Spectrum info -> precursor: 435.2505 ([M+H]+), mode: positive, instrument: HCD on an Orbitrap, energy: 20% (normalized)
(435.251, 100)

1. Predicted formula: C24H30N6O2
